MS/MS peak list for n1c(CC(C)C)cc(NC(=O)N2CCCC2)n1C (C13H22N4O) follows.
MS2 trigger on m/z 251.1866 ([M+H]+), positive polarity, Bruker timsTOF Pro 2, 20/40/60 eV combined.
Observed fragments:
major [> 30 %]: 180.114 [C9H14N3O+]
moderate [5–30 %]: 72.081 [C4H10N+],122.036 [C5H4N3O+],124.052 [C5H6N3O+],137.059 [C6H7N3O+],251.187 [C13H23N4O+]
minor [≤ 5 %]: 136.051 [C6H6N3O+]
